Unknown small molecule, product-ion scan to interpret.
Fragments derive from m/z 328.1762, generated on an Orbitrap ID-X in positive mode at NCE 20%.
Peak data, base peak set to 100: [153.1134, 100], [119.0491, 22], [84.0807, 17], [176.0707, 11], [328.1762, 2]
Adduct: [M+H]+
Neutral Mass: 327.1695
Precursor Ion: C17H22N5O2+
Fragments: 153.1134 C7H13N4+; 119.0491 C8H7O+; 84.0807 C5H10N+
Diagnostic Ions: 84.0807 = tetrahydropyridinium (piperidine type)
Formula: C17H21N5O2
Rdbe: 10
Groups: amide, benzene ring, piperidine
Smiles: Cc1ccccc1C(=O)NCC(=O)N1CCCC(n2cncn2)C1
